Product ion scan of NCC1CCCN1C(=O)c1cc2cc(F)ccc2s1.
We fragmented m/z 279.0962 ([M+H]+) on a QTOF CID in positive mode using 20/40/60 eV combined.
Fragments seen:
No.           m/z           intensità [%] assegnazione
=======================================================
1             84.082        23            C5H10N+
2             107.030       40
3             151.002       31            C8H4FS+
4             153.018       2             C8H6FS+
5             178.997       98            C9H4FOS+
6             196.023       4             C9H7FNOS+
7             262.071       68            C14H13FNOS+
8             279.096       100           C14H16FN2OS+
